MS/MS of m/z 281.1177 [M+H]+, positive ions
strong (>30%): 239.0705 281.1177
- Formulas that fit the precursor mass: C10H18ClFN4O2 (+0.7 ppm), C18H16O3 (+1.7 ppm), C8H17FN6O2S (-4.8 ppm); 15 CHNOPSFCl formulas within 5 ppm
- Formula: C18H16O3
- What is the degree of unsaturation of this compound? 11
- Ontology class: Phenylpropanoids and polyketides > Isoflavonoids > Isoflav-2-enes
- Please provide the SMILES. c1(-c2ccccc2)coc2cc(OC(C)C)ccc2c1=O
- Compound: ipriflavone
- Instrument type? Orbitrap ID-X
- Which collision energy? NCE 20%
